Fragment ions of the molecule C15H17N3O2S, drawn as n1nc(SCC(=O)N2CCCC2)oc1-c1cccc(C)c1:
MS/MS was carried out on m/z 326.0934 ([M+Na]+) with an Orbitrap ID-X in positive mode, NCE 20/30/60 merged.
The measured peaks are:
# abundant [> 30 %]
326.0934 [C15H17N3NaO2S+], 209.0351, 190.1217, 91.0544 [C7H7+]
